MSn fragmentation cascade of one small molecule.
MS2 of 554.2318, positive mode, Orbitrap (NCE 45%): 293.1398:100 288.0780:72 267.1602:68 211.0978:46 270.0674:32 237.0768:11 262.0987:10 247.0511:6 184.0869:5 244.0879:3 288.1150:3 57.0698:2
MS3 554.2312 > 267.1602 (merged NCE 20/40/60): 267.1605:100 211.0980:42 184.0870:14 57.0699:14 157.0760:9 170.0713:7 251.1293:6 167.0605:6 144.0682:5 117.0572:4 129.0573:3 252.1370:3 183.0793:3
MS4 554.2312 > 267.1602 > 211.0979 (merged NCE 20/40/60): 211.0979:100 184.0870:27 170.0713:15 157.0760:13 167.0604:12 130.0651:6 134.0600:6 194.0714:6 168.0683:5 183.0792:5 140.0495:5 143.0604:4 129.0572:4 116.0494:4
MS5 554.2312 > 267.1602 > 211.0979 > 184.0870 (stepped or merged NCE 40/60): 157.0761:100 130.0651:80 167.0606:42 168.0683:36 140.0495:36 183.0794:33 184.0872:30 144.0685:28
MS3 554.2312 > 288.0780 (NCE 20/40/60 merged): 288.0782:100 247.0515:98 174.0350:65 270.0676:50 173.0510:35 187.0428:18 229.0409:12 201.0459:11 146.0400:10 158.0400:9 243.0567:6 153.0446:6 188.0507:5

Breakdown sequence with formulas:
C30H29FN7O3+ -(C14H10FN3O3)-> C16H19N4+ -(C4H8)-> C12H11N4+ -(CHN)-> C11H10N3+
C30H29FN7O3+ -(C16H18N4)-> C14H11FN3O3+
ADDUCT	[M+H]+
FORMULA	C30H28FN7O3
NAME	Rebastinib
SMILES	c1c(Oc2ccc(NC(=O)Nc3cc(C(C)(C)C)nn3-c3ccc4ncccc4c3)c(F)c2)ccnc1C(=O)NC
